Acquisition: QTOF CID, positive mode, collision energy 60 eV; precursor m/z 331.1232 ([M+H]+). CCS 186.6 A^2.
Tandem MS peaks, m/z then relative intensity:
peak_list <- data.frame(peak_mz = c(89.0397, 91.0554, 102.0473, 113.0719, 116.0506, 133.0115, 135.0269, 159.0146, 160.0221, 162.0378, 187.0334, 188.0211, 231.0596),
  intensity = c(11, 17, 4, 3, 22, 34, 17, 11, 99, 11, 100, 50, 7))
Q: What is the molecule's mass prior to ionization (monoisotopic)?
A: 330.1150
Q: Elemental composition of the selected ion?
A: C16H19N4O2S+
Q: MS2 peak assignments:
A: 187.0334 C10H7N2S+; 162.0378 C9H8NS+; 160.0221 C9H6NS+
Q: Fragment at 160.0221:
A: C9H6NS+
Q: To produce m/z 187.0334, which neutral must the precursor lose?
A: C6H12N2O2
Q: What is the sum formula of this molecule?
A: C16H18N4O2S
Q: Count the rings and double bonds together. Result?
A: 10
Q: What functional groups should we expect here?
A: amide, lactam, tertiary amine, benzene ring, piperazine, thiazole
Q: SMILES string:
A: O=C1CN(CCNC(=O)c2nc(-c3ccccc3)cs2)CCN1
